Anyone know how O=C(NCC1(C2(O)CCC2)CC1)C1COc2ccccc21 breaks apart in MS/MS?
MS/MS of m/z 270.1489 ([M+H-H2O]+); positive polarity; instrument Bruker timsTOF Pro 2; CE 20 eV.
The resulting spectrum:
79.054 14 C6H7+
91.054 11 C7H7+
105.070 3 C8H9+
107.086 100 C8H11+
109.101 2 C8H13+
119.050 60 C8H7O+
124.113 72 C8H14N+
131.050 6 C9H7O+
148.076 6 C9H10NO+
164.072 10 C9H10NO2+
176.071 11 C10H10NO2+
270.149 41 C17H20NO2+
CCS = 162.6
